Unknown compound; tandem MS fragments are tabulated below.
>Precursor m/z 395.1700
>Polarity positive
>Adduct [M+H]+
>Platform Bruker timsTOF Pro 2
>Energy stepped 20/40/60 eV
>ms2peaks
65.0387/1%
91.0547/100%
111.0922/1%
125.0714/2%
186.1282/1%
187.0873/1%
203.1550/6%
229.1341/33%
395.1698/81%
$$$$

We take [M+H]+, so the intact neutral weighs 395.1700 - 1.0073 = 394.1627 Da.
There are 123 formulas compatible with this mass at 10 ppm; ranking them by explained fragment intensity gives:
C14H19FN10O3 +0.4 ppm, 100%
C15H23N8O3P -0.9 ppm, 100%
C12H21F3N10S +1.0 ppm, 100%
C19H21F3N4O2 +2.7 ppm, 100%
C19H21F3N4O2 and C14H19FN10O3 tie on the fragments. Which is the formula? C19H21F3N4O2 (+2.7 ppm, RDBE 10).
Consistent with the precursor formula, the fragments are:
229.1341 C14H17N2O+, loss of C5H5F3N2O
91.0547 C7H7+, loss of C12H15F3N4O2; benzyl/tropylium
Record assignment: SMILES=C(NC(=O)N1CC2CCN(Cc3ccccc3)C2C1)c1cc(C(F)(F)F)on1; formula=C19H21F3N4O2
